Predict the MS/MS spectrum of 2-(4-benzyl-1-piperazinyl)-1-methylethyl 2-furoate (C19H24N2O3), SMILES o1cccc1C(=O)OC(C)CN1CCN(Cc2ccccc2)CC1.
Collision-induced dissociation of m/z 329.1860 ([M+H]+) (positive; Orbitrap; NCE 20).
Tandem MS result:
72.0804:56[C4H10N+] 91.0543:23[C7H7+] 98.0963:31[C6H12N+] 122.0597:32[C7H8NO+] 126.1150:59[C7H14N2+] 146.0964:24[C10H12N+] 153.0545:90[C8H9O3+] 217.1700:566[C14H21N2+] 258.1124:297 329.1856:999[C19H25N2O3+]
